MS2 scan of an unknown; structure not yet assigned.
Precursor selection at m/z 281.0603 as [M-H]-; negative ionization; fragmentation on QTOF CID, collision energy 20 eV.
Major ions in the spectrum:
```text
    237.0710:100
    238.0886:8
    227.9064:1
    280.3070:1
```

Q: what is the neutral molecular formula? C12H14N2O4S. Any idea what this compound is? 5-(2,2-dimethyl-3-oxopiperazine-1-carbonyl)thiophene-2-carboxylic acid. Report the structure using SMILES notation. CC1(C)C(=O)NCCN1C(=O)c1ccc(C(=O)O)s1.
